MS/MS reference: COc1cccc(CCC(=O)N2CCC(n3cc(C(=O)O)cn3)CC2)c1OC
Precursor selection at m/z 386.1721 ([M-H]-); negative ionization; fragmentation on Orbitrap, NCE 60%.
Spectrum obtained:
- minor: 162.0320
- intermediate: 135.0451 [C8H7O2-] 161.0245
- dominant: 67.0299 [C3H3N2-]
